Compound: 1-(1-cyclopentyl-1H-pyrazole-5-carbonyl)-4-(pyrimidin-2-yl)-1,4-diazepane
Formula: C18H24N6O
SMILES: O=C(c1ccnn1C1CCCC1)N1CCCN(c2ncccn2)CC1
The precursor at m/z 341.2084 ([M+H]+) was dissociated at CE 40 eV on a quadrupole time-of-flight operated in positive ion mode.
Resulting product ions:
{"data": [[95.024, 1.00, "C4H3N2O+"], [108.056, 0.07, "C5H6N3+"], [122.072, 0.18, "C6H8N3+"], [124.051, 0.12, "C5H6N3O+"], [134.072, 0.04, "C7H8N3+"], [136.087, 0.28, "C7H10N3+"], [138.067, 0.09, "C6H8N3O+"], [150.066, 0.02, "C7H8N3O+"], [152.083, 0.30, "C7H10N3O+"], [163.088, 0.19, "C9H11N2O+"], [177.114, 0.02, "C9H13N4+"], [178.099, 0.04, "C9H12N3O+"], [179.130, 0.24, "C9H15N4+"], [273.146, 0.27, "C13H17N6O+"]]}
